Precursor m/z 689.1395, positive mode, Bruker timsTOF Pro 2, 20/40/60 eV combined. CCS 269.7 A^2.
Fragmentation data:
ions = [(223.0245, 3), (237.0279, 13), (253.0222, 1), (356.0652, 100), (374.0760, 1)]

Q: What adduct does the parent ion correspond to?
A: [2M+Na]+
Q: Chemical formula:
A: C18H11N3O4
Q: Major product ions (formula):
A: 356.0652 C18H11N3NaO4+
Q: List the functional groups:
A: amide, benzene ring
Q: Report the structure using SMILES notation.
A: c1cccc2oc(=O)c(C(=O)Nc3nonc3-c3ccccc3)cc12
